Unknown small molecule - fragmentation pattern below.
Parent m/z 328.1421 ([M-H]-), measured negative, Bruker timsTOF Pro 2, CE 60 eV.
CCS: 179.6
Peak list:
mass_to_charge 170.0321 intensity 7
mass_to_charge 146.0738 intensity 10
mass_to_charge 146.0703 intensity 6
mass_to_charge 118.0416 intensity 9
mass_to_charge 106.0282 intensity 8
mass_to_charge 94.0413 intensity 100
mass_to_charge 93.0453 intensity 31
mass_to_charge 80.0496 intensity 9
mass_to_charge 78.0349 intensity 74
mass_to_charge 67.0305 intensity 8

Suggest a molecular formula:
C16H19N5O3
Translate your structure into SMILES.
c1(OC)ncccc1C(=O)NC1CCOCC1Nc1ccncn1
